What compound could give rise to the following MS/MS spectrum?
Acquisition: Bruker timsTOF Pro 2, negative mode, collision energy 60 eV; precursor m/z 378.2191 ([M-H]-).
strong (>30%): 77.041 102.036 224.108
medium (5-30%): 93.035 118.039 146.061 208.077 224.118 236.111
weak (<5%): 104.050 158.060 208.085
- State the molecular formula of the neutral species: C23H29N3O2
- Best-matching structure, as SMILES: O=C(CCNC(=O)NC1CCCCC1)NC(c1ccccc1)c1ccccc1
